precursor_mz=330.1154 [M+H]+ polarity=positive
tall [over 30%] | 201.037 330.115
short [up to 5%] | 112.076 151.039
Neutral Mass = 329.1075
Formula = C15H17F2NO5
Smiles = C(F)(F)Oc1ccc(C(=O)N2CCC(C(=O)O)CC2)cc1OC
Instrument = Bruker timsTOF Pro 2
Collision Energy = 20 eV
Ccs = 175.1
